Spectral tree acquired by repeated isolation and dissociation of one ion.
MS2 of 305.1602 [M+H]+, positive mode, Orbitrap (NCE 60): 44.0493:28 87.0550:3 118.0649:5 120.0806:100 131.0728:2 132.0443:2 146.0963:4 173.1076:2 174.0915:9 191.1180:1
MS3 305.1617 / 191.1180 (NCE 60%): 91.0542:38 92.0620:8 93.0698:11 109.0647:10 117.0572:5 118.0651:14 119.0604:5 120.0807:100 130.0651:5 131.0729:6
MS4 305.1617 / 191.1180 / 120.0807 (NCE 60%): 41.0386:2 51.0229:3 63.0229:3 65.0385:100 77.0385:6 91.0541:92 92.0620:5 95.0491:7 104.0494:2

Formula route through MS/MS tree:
C15H21N4O3+, minus C4H6N2O2 gives C11H15N2O+, minus C3H5NO gives C8H10N+
formula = C15H20N4O3
smiles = Cc1ccc(N2CCC(NC(=O)C(C)NC(N)=O)C2=O)cc1
